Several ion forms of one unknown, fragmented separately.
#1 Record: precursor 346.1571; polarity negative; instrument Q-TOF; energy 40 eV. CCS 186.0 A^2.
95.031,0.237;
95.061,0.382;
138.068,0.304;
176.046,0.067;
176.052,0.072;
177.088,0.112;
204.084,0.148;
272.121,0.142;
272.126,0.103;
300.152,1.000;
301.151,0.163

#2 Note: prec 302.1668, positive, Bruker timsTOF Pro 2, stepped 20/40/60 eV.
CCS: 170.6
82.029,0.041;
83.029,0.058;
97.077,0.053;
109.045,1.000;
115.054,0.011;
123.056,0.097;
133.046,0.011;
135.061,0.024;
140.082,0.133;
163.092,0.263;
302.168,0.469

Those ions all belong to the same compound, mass 301.1589 from 346.1571 as [M+HCOO]-, 301.1595 from 302.1668 as [M+H]+.
{"formula": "C17H20FN3O", "fragments": "from the [M+H]+ precursor, 163.092 C11H12F+; 140.082 C6H10N3O+; 123.056 C6H7N2O+; 109.045 C7H6F+; 97.077 C5H9N2+", "smiles": "Cc1c(C(=O)NC(c2ccc(F)cc2)C2CCC2)cnn1C"}
